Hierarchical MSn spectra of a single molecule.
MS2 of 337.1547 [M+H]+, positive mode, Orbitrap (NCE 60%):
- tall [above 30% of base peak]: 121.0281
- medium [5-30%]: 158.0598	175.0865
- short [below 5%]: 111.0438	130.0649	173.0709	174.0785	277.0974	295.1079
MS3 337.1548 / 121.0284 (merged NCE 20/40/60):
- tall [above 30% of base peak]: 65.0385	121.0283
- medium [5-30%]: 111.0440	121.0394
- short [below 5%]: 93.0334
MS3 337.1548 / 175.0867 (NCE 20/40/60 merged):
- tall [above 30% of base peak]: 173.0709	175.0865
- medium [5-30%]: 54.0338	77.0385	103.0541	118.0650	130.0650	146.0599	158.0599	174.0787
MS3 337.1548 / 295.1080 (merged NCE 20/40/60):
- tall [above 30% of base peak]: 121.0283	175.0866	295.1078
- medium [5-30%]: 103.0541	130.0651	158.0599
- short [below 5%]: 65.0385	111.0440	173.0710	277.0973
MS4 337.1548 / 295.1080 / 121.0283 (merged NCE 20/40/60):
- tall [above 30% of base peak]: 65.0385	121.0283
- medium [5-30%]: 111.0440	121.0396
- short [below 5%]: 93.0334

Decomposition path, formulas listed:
C20H21N2O3+, minus C13H16N2O gives C7H5O2+
C20H21N2O3+, minus C10H10O2 gives C10H11N2O+
C20H21N2O3+, minus C3H6 gives C17H15N2O3+, minus C10H10N2O gives C7H5O2+
Question: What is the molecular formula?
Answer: C20H20N2O3
Question: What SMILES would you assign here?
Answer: c1(CNC(=O)c2ccc(OC(C)C)cc2)cncc(-c2ccoc2)c1
